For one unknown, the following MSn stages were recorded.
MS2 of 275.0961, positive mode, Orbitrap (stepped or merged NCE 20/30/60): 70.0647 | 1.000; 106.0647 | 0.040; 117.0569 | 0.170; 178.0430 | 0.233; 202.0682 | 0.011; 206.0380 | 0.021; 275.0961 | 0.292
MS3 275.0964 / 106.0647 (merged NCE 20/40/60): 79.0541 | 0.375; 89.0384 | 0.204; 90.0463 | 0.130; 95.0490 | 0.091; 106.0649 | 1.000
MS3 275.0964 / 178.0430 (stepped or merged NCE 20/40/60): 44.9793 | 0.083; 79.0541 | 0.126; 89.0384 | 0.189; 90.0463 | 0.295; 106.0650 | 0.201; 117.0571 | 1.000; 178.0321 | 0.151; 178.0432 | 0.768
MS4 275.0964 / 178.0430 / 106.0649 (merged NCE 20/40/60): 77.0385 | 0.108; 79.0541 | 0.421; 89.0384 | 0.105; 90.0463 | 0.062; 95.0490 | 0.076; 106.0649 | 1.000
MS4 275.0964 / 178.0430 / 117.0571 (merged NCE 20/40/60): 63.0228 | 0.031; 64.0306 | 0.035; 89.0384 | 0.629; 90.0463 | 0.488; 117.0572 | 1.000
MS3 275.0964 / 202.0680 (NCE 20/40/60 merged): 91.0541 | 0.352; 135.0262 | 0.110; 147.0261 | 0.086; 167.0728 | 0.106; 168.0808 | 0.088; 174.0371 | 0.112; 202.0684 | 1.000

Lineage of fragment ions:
C13H15N4OS+, minus C5H7NO gives C8H8N3S+
{"adduct": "[M+H]+", "formula": "C13H14N4OS", "smiles": "O=C(Nc1snnc1-c1ccccc1)C1CCCN1"}
